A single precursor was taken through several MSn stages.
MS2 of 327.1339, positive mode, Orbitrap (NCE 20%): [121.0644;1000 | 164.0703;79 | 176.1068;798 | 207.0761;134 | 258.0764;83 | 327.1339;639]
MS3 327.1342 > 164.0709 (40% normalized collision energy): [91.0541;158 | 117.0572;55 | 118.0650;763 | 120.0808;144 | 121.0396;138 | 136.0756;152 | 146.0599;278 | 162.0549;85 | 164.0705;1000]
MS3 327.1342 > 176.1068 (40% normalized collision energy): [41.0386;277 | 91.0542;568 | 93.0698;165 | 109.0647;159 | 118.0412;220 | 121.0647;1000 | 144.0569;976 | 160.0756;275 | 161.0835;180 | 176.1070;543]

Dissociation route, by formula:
C18H19N2O4+ -(C9H9NO2)-> C9H10NO2+
C18H19N2O4+ -(C7H5NO3)-> C11H14NO+
{"adduct": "[M+H]+", "formula": "C18H18N2O4", "smiles": "COc1ccccc1CN(C(=O)c1cncc(C(=O)O)c1)C1CC1"}
